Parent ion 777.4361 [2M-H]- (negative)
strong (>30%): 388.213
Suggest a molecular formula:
C22H31NO5
Annotated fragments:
388.213 C22H30NO5-
Anyone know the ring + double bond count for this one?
8
MS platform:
Bruker timsTOF Pro 2
CE:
40 eV
Collision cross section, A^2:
278.7
